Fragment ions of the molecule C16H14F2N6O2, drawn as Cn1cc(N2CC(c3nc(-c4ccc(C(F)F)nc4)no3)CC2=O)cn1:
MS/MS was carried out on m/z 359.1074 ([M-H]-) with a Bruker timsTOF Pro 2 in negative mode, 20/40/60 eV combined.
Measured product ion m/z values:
{115.0293: 4, 133.0209: 24, 140.0247: 3 C8H2N3-, 153.0264: 4, 160.0310: 10 C8H3FN3-, 168.0573: 6, 173.0515: 3, 187.0631: 7 C9H7N4O-, 201.0332: 5, 205.0731: 35, 216.0567: 11, 235.0564: 34, 236.0642: 89 C11H8F2N3O-, 296.0950: 4 C15H11FN5O-, 316.1021: 34 C15H12F2N5O-, 359.1071: 100 C16H13F2N6O2-}
Collision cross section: 187.7
